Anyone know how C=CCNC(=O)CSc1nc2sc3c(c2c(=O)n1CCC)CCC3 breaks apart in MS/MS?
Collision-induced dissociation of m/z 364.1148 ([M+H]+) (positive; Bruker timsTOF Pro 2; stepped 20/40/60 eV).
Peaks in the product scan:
Big peaks [>30%]: [178.0329 / 307.0577]
Mid-size peaks [5-30%]: [122.0064 / 180.0297 / 206.0275 / 237.0157 / 265.0105 / 309.0541]
